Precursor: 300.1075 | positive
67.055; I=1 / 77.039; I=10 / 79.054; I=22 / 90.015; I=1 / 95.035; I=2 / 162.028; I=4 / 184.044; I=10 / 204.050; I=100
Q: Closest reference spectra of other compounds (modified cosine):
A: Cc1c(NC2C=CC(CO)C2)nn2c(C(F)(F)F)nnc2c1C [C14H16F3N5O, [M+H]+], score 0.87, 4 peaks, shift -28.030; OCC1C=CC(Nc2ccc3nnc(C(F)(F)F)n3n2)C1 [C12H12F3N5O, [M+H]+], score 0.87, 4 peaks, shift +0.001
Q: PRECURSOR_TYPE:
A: [M+H]+
Q: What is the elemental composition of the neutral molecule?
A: C12H12F3N5O
Q: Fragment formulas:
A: 204.050 C6H5F3N5+, 79.054 C6H7+, 77.039 C6H5+
Q: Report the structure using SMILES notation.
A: OCC1C=CC(Nc2cc(C(F)(F)F)nc3ncnn23)C1
Q: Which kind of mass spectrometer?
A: Bruker timsTOF Pro 2
Q: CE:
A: 40 eV
Q: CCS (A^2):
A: 163.8
